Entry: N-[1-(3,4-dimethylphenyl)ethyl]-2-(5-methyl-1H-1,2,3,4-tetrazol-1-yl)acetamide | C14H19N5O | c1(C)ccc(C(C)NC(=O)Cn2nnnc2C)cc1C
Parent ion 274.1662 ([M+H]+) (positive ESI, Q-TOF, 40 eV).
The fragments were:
strong (>30%): 133.1017
medium (5-30%): 105.0701 131.0860 91.0544 117.0705
weak (<5%): 118.0775 115.0542 119.0853
Collision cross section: 176.2
